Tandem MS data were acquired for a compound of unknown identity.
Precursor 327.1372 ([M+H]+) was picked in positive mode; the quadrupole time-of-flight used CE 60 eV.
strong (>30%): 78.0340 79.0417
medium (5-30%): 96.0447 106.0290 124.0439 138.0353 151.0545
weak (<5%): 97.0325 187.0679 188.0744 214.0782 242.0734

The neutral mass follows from [M+H]+ as 327.1372 - 1.0073 = 326.1299 Da.
Formula: C16H15FN6O, +2.4 ppm, RDBE 12 (one of 53 candidates at 10 ppm).
Proposed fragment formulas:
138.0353 C7H5FNO+, loss of C9H11N5
106.0290 C6H4NO+, loss of C10H12FN5
78.0340 C5H4N+, loss of C11H12FN5O
Substructures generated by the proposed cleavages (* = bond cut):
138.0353 *C(=O)Nc1ccc(*)c(F)c1
106.0290 *C(=O)c1ccncc1
78.0340 *c1ccncc1
Match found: C16H15FN6O / CC(C)n1nnnc1-c1ccc(NC(=O)c2ccncc2)cc1F
